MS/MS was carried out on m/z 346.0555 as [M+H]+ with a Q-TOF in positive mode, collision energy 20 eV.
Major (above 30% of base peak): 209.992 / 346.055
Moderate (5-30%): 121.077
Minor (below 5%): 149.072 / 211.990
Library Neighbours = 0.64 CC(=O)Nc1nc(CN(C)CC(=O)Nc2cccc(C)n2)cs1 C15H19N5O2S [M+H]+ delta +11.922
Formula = C16H16BrN3O
Fragments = 209.992 C9H9BrN+; 149.072 C8H9N2O+; 121.077 C7H9N2+
Smiles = O=C(CN1CCc2ccc(Br)cc21)NCc1ccccn1
